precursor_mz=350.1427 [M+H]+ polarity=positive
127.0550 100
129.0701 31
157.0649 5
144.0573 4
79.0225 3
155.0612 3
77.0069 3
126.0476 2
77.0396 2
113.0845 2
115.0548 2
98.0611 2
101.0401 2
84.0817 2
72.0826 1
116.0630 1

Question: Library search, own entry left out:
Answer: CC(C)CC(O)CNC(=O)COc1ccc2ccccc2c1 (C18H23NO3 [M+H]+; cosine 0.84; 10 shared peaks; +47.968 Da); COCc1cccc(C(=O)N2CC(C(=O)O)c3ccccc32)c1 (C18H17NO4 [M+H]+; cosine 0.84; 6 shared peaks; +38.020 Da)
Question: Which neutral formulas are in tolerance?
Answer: C18H23NO4S (+1.8 ppm), C13H21ClF5N3 (+2.9 ppm), C12H25F2NO6S (-4.7 ppm); 64 CHNOPSFCl formulas within 10 ppm
Question: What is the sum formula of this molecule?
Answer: C18H23NO4S
Question: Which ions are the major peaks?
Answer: 157.0649 C11H9O+, 144.0573 C10H8O+, 129.0701 C10H9+, 127.0550 C10H7+, 79.0225 C2H7OS+
Question: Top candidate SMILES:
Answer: O=S(=O)(CC)CC(C)N(C)C(=O)COc1ccc2ccccc2c1
Question: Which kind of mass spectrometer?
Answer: Bruker timsTOF Pro 2
Question: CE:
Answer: 60 eV
Question: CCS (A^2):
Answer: 184.4
